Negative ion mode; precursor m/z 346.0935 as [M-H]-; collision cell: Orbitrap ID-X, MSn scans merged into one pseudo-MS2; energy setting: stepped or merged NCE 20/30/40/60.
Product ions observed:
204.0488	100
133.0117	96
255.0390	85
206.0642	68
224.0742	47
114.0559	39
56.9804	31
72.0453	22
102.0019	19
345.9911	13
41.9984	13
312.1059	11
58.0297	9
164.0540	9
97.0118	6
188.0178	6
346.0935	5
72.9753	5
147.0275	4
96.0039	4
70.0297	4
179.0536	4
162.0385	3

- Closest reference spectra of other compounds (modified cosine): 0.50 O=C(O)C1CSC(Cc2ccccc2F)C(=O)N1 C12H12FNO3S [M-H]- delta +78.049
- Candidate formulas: C13H13F4N5O2 (+0.7 ppm), C18H21NO2S2 (-1.7 ppm), C9H23FN5O2PS2 (-2.0 ppm), C17H21Cl2F2N (-3.3 ppm), C12H27Cl2N3S2 (-4.5 ppm); 40 CHNOPSFCl formulas within 5 ppm
- Assigned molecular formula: C18H21NO2S2
- Fragment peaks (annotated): 255.0390 C11H13NO2S2-, 224.0742 C11H14NO2S-, 206.0642 C11H12NOS-, 204.0488 C11H10NOS-, 133.0117 C8H5S-
- Moieties: amide; alcohol; thioether; benzene ring; thiophene
- What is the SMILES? O=C(CSCc1ccccc1)NCC1(O)CCCc2sccc21
